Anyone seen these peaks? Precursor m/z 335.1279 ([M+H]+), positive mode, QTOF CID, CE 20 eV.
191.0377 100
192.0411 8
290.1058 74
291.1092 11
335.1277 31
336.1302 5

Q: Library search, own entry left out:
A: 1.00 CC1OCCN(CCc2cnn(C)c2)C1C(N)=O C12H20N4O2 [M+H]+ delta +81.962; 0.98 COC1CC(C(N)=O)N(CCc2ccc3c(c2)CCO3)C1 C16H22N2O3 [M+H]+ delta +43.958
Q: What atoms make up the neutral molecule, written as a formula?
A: C16H19ClN4O2
Q: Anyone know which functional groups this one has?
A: amide, tertiary amine, benzene ring, morpholine, pyrazole, aryl chloride
Q: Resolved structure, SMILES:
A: CC1OCCN(Cc2ccn(-c3ccc(Cl)cc3)n2)C1C(N)=O
Q: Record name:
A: (2R,3S)-4-{[1-(4-chlorophenyl)-1H-pyrazol-3-yl]methyl}-2-methylmorpholine-3-carboxamide
